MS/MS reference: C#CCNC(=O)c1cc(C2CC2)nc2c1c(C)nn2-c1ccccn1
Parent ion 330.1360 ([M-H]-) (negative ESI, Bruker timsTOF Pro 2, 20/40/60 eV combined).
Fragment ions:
m/z 80.014, 7; 118.040, 9; 206.072, 9; 208.088, 36; 249.116, 70; 275.131, 37; 303.126, 11; 330.137, 100
